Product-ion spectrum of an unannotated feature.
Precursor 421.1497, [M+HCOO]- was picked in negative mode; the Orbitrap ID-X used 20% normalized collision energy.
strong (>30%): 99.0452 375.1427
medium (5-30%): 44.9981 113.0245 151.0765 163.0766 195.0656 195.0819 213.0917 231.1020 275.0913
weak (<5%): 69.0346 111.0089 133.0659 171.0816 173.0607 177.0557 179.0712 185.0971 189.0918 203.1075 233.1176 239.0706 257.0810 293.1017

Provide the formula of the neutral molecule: C20H24O7
2D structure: C=C1C(=O)CC2OC2(C)CC2OC(=O)C(=C)C2C(O)C1OC(=O)C(C)=CC
